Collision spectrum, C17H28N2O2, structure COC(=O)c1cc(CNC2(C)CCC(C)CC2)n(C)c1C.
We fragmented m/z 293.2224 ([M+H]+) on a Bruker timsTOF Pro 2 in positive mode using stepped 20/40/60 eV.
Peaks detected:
79.055|9
122.061|7
136.076|39
166.087|100
Ion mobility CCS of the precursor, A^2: 244.2
